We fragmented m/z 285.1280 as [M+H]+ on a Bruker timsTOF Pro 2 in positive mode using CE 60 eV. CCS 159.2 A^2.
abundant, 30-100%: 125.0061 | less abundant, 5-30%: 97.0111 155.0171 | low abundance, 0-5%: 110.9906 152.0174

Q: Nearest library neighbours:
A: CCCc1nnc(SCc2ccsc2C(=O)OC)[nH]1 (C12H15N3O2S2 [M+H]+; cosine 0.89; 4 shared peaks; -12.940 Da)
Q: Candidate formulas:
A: C13H18ClFN4 (+1.1 ppm), C21H16O (+2.1 ppm), C13H20N2O3S (+4.4 ppm), C8H21ClN6OS (+7.4 ppm), C12H19F3O4 (-9.9 ppm); 31 CHNOPSFCl formulas within 10 ppm
Q: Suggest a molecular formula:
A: C13H20N2O3S
Q: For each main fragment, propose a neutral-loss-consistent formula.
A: 155.0171 C7H7O2S+, 125.0061 C6H5OS+, 97.0111 C5H5S+
Q: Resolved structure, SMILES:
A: c1cc(CN(CC(N)=O)C(C)(C)C)c(C(=O)OC)s1
